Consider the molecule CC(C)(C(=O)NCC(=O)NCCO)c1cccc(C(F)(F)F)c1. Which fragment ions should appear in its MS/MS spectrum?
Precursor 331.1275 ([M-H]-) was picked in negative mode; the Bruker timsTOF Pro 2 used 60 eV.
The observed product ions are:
mz	rel. int.
99.0198	100.0
185.0583	24.8
167.0662	15.4
86.0041	11.1
154.0115	10.3
154.0091	9.4
143.0438	8.8
185.0550	7.7
115.0508	6.2
143.0473	2.1
316.1023	2.1
